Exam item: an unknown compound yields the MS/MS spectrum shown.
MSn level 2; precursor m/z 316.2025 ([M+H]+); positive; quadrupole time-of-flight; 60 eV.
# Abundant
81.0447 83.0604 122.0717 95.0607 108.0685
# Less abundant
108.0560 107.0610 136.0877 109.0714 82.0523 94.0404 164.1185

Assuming [M+H]+, subtracting the adduct gives 316.2025 - 1.0073 = 315.1952 Da for the neutral.
Taking C18H25N3O2 from the 18 candidates at 10 ppm (+1.7 ppm error, RDBE 8).
Product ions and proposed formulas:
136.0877 C7H10N3+, loss of C11H16O2
122.0717 C6H8N3+, loss of C12H18O2
108.0685 C6H8N2+, loss of C12H18NO2
108.0560 C5H6N3+, loss of C13H20O2
107.0610 C6H7N2+, loss of C12H19NO2
95.0607 C5H7N2+, loss of C13H19NO2
83.0604 C4H7N2+, loss of C14H19NO2
82.0523 C4H6N2+, loss of C14H20NO2
81.0447 C4H5N2+, loss of C14H21NO2
Matched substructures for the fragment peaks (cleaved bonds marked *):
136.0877 *CN1CCn2cncc2C1
122.0717 *N1CCn2cncc2C1
108.0685 *CCn1cncc1C*
107.0610 *CCn1cncc1C*
Best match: CC(C)c1ccccc1OCC(O)CN1CCn2cncc2C1 [C18H25N3O2]
